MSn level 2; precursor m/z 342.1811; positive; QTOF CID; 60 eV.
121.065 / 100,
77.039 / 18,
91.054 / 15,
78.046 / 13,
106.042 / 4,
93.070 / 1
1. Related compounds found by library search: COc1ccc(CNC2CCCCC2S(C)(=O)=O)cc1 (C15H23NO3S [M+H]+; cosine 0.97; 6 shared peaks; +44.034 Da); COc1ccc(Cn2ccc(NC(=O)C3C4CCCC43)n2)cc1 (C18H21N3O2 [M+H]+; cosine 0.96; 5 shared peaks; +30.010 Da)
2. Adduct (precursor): [M+H]+
3. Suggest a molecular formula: C19H23N3O3
4. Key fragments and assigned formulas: 121.065 C8H9O+, 91.054 C7H7+, 78.046 C6H6+, 77.039 C6H5+
5. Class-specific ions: 121.065 = methoxybenzyl, 91.054 = benzyl/tropylium, 77.039 = phenyl
6. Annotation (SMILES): COc1ccc(CN(C)CC(=O)Nc2ccc(NC(C)=O)cc2)cc1
